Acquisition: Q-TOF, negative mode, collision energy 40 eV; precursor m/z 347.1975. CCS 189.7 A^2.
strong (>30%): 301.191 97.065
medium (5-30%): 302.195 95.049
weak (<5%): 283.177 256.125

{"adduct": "[M+HCOO]-", "candidate_formulas": "C18H26N2O2 (-0.4 ppm), C13H26F4N2O (+3.9 ppm), C16H31O3P (-5.9 ppm); 11 CHNOPSFCl formulas within 10 ppm", "formula": "C18H26N2O2", "smiles": "O=C(NC1CCN(c2ccccc2)CC1)C1(O)CCCCC1"}
